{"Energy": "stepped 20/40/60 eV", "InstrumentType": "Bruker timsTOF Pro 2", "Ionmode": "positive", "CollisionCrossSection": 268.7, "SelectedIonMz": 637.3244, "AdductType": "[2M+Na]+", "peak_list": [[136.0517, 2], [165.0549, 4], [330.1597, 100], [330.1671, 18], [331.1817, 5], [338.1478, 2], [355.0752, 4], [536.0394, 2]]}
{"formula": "C19H21N3O", "precursor_ion": "C38H42N6NaO2+", "smiles": "N#Cc1ccc(N2CCC(OCCCc3ccccc3)C2)nc1"}
